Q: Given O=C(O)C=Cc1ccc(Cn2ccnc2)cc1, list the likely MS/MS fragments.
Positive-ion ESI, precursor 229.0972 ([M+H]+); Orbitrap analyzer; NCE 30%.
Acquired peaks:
- Big peaks (above 30% of base peak): 161.060 [C10H9O2+]
- Mid-size peaks (5-30%): 115.054 [C9H7+]
